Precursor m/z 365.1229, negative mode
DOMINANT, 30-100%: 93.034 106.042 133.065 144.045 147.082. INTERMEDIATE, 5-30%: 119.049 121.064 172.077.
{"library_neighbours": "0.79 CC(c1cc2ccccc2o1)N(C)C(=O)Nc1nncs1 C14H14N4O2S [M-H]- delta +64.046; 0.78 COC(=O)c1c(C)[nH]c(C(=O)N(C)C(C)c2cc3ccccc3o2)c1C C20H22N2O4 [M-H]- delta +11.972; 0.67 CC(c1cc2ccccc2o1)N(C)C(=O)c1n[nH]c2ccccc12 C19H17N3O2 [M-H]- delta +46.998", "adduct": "[M-H]-", "formula": "C17H17F3N4O2", "name": "1-[1-(1-benzofuran-2-yl)ethyl]-1-methyl-3-[1-(2,2,2-trifluoroethyl)-1H-pyrazol-4-yl]urea", "smiles": "C(F)(F)(F)Cn1cc(NC(=O)N(C)C(C)c2cc3ccccc3o2)cn1", "instrument": "Bruker timsTOF Pro 2", "collision_energy": "60 eV", "ccs": "212.4"}
